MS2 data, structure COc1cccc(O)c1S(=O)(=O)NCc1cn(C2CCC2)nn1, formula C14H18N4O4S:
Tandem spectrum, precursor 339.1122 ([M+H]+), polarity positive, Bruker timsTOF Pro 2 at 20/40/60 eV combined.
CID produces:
**strong [above 30% of base peak]** 108.0815, 339.1130
**medium [5-30%]** 70.0663, 79.0553, 126.0921, 136.0875, 153.1143, 215.0606
CCS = 178.6
